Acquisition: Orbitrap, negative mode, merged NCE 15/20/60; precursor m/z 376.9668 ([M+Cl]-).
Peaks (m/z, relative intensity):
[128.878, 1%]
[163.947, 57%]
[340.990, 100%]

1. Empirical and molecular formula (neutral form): C14H9Cl2FN2O3
2. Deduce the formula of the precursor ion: C14H9Cl3FN2O3-
3. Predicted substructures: ester; amide; methoxy; benzene ring; pyridine; aryl fluoride; aryl chloride
4. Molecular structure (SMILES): COC(=O)c1cccc(NC(=O)c2cc(F)c(Cl)nc2Cl)c1
